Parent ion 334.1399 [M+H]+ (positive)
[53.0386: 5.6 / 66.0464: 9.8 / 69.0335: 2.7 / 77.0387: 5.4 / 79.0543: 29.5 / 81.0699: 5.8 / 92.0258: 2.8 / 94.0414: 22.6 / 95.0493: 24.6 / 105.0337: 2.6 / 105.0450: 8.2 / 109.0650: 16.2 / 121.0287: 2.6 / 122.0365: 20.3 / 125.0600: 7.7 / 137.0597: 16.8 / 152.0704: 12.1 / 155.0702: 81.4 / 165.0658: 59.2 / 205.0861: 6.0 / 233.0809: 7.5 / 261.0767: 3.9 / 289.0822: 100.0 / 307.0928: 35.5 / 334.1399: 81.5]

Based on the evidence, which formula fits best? C16H19N3O5. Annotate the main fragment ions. 289.0822 C14H13N2O5+; 137.0597 C8H9O2+; 125.0600 C7H9O2+; 122.0365 C7H6O2+; 109.0650 C7H9O+; 95.0493 C6H7O+; 94.0414 C6H6O+; 79.0543 C6H7+. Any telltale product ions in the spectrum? 77.0387 = phenyl. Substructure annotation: amide; methoxy; benzene ring. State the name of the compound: 1-(3,4-DIMETHOXYPHENYL)-N-ETHYL-6-METHOXY-4-OXO-1,4-DIHYDROPYRIDAZINE-3-CARBOXAMIDE. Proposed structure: COc1ccc(-n2nc(C(=O)NCC)c(=O)cc2OC)cc1OC. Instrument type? Orbitrap ID-X. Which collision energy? stepped or merged NCE 20/30/60.
